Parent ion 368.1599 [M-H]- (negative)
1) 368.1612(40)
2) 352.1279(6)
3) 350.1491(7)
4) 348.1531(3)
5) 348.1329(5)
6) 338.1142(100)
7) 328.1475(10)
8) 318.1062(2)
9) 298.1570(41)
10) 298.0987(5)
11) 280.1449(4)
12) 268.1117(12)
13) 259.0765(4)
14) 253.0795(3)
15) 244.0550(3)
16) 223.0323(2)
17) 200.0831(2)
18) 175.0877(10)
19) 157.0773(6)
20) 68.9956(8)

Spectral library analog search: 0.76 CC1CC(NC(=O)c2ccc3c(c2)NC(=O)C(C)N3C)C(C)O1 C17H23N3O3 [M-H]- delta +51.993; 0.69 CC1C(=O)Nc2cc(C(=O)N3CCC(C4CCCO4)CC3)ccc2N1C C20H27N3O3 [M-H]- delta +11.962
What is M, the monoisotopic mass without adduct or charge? 369.1664
Deduce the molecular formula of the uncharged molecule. C18H22F3N3O2
Assign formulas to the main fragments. 338.1142 C16H15F3N3O2-; 298.1570 C17H20N3O2-; 175.0877 C10H11N2O-
Top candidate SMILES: C(=O)(NC(C1CCCC1)C(F)(F)F)c1ccc2c(c1)NC(=O)C(C)N2C
Which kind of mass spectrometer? Bruker timsTOF Pro 2
CE: 40 eV
CCS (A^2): 191.2
